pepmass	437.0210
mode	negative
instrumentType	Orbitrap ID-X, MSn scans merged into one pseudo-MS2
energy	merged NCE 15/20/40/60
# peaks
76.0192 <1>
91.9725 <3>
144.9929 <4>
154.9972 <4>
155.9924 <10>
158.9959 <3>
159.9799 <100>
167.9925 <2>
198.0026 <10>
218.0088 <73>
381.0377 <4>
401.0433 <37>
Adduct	[M+Cl]-
Neutral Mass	402.0520
Candidate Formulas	C16H16F2N2O4S2 (-0.9 ppm), C9H18Cl2F2N4O7 (-1.1 ppm), C10H19Cl2F3N4O3S (+2.2 ppm), C13H8FN10O3P (+3.4 ppm), C17H17F2O5PS (+3.4 ppm); 127 CHNOPSFCl formulas within 5 ppm
Formula	C16H16F2N2O4S2
Class	Benzenesulfonamides
Smiles	NC(=O)COc1c(F)cc(SCCNS(=O)(=O)c2ccccc2)cc1F
Name	PEPA
